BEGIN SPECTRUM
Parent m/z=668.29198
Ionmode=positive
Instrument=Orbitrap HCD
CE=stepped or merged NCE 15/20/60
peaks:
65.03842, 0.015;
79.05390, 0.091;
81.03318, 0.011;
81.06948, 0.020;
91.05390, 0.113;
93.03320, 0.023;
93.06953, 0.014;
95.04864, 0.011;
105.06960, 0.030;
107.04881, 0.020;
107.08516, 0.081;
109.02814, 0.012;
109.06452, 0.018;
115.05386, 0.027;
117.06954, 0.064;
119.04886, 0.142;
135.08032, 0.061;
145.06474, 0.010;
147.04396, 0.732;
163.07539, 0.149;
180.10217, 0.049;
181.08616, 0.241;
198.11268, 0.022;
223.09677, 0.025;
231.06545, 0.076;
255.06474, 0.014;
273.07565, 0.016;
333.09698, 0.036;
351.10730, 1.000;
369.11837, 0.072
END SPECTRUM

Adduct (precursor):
[M+NH4]+
Composition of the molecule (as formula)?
C32H42O14
Elucidated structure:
C1(O)(COC(C)=O)CCC2C(COC3OC(CO)C(O)C(O)C3OC(=O)C=Cc3ccc(O)cc3)=COC(OC(=O)CC(C)C)C21
